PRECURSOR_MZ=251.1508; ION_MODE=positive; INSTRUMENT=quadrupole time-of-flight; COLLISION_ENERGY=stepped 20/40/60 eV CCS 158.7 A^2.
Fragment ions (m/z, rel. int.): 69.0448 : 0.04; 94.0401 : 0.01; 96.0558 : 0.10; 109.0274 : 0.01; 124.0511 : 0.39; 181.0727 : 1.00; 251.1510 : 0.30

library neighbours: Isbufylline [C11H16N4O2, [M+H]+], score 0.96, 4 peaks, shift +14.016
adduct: [M+H]+
candidate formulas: C12H18N4O2 (+2.2 ppm), C9H19FN4O3 (-2.4 ppm), C10H23N2O3P (-4.4 ppm), C11H22O6 (+7.5 ppm); 7 CHNOPSFCl formulas within 10 ppm
formula: C12H18N4O2
rdbe: 6
class: Organoheterocyclic compounds / Imidazopyrimidines
name: Theophylline, 7-isopentyl-
smiles: CC(C)CCn1cnc2c1c(=O)n(C)c(=O)n2C
